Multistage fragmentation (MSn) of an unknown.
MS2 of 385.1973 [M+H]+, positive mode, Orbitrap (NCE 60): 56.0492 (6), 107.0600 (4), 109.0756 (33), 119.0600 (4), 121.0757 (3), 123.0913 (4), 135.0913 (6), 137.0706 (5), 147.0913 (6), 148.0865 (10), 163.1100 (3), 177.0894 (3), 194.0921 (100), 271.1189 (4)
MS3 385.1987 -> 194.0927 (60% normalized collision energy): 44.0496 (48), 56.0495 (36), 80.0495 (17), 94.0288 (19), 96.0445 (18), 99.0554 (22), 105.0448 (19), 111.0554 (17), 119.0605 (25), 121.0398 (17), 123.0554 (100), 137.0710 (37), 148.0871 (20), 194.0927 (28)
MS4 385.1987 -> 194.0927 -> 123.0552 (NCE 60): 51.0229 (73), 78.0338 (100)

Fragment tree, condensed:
C19H25N6O3+ -(C10H13N3O)-> C9H12N3O2+ -(C3H5NO)-> C6H7N2O+
Deduce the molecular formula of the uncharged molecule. C19H24N6O3
Resolved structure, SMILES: Cc1c(C2OCCC2NC(=O)c2cc(N3CCNC(=O)C3)ccn2)cnn1C
